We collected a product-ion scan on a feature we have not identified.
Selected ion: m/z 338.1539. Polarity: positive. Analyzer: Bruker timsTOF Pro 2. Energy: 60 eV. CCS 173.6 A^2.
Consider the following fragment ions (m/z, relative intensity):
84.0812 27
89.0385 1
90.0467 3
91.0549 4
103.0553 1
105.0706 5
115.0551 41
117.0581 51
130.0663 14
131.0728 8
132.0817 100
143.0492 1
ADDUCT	[M+H]+
FORMULA	C16H23N3O3S
SMILES	CNS(=O)(=O)C1CCCN(C(=O)C2(N)Cc3ccccc3C2)C1
